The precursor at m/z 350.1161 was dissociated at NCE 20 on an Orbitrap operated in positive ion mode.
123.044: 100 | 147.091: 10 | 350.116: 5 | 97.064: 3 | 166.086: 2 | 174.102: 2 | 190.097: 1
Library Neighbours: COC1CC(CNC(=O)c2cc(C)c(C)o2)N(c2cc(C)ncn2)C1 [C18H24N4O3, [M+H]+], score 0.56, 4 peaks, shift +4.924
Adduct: [M+H]+
Candidate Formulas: C19H15F4NO (-0.4 ppm), C16H19N3O4S (-2.3 ppm), C24H15NO2 (-4.2 ppm); 44 CHNOPSFCl formulas within 5 ppm
Formula: C16H19N3O4S
Groups: amide; aniline nitrogen; sulfonamide; benzene ring; furan
Smiles: Cc1cc(C(=O)NCCN2c3ccccc3N(C)S2(=O)=O)c(C)o1
